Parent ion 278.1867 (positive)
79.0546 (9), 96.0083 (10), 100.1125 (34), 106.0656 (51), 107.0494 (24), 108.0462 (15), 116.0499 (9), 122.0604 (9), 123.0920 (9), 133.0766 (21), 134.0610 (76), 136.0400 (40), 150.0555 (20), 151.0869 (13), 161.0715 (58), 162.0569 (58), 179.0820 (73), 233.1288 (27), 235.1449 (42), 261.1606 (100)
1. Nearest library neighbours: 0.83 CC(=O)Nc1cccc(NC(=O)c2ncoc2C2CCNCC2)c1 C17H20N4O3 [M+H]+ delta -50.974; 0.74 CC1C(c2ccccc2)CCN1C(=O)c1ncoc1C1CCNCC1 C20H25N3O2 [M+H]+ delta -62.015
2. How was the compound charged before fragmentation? [M+H]+
3. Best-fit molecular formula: C15H23N3O2
4. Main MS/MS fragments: 261.1606 C15H21N2O2+, 179.0820 C9H11N2O2+, 134.0610 C8H8NO+
5. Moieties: amide, secondary amine, piperidine, pyrrolidine
6. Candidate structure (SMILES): C1(C)(C)CCN(C(=O)c2ncoc2C2CCNCC2)C1
7. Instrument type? Bruker timsTOF Pro 2
8. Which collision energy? 40 eV
9. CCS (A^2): 166.9
